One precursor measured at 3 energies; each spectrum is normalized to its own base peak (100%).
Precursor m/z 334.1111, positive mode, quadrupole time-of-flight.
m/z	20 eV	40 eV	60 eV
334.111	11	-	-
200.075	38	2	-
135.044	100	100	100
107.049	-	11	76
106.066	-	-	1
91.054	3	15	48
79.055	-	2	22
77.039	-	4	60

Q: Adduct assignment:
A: [M+H]+
Q: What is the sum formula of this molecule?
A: C17H19NO4S
Q: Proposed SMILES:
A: Cc1ccc(O)c(C(=O)NCCS(=O)(=O)Cc2ccccc2)c1
Q: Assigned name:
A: 2-hydroxy-5-methyl-N-(2-phenylmethanesulfonylethyl)benzamide
